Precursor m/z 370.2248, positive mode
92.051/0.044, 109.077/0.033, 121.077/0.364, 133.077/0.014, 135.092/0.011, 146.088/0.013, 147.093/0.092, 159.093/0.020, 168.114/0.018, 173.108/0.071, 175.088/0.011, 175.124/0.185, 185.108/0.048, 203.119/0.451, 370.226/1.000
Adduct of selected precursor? [M+H]+
Formula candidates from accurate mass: C20H27N5O2 (+2.8 ppm), C14H29F2N5O4 (-3.4 ppm), C17H31ClF3N3 (+4.5 ppm), C12H31N7O4S (+4.6 ppm), C13H32N5O5P (+9.3 ppm); 33 CHNOPSFCl formulas within 10 ppm
Molecular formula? C20H27N5O2
Predicted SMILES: Cc1ccc(N2CCC(C(=O)N3CCC(c4nc(C)no4)CC3)CC2)nc1
Name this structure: 5-methyl-2-{4-[4-(3-methyl-1,2,4-oxadiazol-5-yl)piperidine-1-carbonyl]piperidin-1-yl}pyridine
Instrument: Bruker timsTOF Pro 2
Energy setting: stepped 20/40/60 eV
Collision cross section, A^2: 188.3
